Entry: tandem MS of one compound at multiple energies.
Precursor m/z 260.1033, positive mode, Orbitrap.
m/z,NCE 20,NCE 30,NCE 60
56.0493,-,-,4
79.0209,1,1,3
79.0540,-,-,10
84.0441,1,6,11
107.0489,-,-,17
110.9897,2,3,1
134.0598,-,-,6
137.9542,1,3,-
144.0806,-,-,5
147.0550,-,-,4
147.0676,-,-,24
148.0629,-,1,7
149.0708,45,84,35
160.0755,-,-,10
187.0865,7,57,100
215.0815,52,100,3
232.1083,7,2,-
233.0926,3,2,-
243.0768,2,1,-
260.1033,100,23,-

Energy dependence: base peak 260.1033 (C13H14N3O3+) at low CE -> 187.0865 (C11H11N2O+) at high CE.
1. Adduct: [M+H]+
2. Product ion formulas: 215.0815 C12H11N2O2+; 187.0865 C11H11N2O+; 160.0755 C10H10NO+; 149.0708 C8H9N2O+; 84.0441 C4H6NO+
3. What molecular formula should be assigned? C13H13N3O3
4. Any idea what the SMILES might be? Cc1ccc2oc(NC3CCC(=O)NC3=O)nc2c1
